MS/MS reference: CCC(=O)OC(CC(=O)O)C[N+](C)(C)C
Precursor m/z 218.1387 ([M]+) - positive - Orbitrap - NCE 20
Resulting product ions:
60.0809 16
85.0285 100
144.1021 3
159.0655 19
218.1392 35
